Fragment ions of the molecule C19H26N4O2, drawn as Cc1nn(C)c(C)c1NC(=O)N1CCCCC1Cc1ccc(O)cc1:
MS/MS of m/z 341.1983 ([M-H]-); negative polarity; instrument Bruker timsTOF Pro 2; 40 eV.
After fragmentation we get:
- Tall (over 30%): 190.1240 [C12H16NO-]
- Medium (5 to 30%): 106.0424 [C5H4N3-] / 216.1034 [C13H14NO2-]
- Short (up to 5%): 132.0584 [C7H6N3-]
